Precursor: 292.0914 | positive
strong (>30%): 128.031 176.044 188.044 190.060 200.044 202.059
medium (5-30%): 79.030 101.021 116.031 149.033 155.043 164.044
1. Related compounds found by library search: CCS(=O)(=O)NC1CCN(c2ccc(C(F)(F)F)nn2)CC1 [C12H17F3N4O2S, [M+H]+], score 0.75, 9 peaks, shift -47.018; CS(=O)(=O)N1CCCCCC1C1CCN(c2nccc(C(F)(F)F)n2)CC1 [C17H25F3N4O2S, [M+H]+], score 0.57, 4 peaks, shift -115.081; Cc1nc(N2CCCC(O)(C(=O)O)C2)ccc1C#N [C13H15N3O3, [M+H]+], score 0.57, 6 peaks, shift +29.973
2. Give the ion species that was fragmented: [M+H]+
3. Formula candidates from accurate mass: C8H13F4N3O4 (-0.3 ppm), C11H12F3N3O3 (+3.6 ppm), C11H15F2N3O2S (-4.1 ppm), C19H14ClN (+9.1 ppm); 37 CHNOPSFCl formulas within 10 ppm
4. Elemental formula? C11H12F3N3O3
5. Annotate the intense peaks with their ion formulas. 202.059 C8H7F3N3+, 200.044 C8H5F3N3+, 190.060 C7H7F3N3+, 188.044 C7H5F3N3+, 176.044 C6H5F3N3+, 164.044 C5H5F3N3+, 149.033 C5H4F3N2+
6. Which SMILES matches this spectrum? O=C(O)C1(O)CCCN(c2ccc(C(F)(F)F)nn2)C1
7. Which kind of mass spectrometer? Bruker timsTOF Pro 2
8. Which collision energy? 60 eV
9. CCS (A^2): 157.5
